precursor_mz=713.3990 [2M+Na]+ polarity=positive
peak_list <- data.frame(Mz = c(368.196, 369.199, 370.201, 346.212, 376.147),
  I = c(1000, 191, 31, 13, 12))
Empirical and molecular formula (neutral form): C19H27N3O3. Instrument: Bruker timsTOF Pro 2. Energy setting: 40 eV. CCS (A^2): 257.2.
